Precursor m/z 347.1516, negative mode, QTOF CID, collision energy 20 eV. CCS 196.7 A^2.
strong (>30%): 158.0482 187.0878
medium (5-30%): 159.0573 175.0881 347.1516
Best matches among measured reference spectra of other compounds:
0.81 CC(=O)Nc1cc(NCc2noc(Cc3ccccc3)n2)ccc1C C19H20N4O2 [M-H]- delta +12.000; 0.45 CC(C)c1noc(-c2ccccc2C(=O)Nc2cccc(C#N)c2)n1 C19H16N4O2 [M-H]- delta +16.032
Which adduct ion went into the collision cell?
[M-H]-
Formulas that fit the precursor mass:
C20H20N4O2 (+0.7 ppm), C15H20F4N4O (+4.5 ppm), C19H24O6 (+4.6 ppm), C16H28O6S (-5.1 ppm); 62 CHNOPSFCl formulas within 10 ppm
Composition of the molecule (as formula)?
C20H20N4O2
What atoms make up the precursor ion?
C20H19N4O2-
Assign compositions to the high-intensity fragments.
187.0878 C11H11N2O-, 175.0881 C10H11N2O-, 159.0573 C9H7N2O-, 158.0482 C9H6N2O-
Connectivity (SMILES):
O=C(Nc1ccc(NCc2noc(Cc3ccccc3)n2)cc1)C1CC1
Name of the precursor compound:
N-(4-{[(5-benzyl-1,2,4-oxadiazol-3-yl)methyl]amino}phenyl)cyclopropanecarboxamide
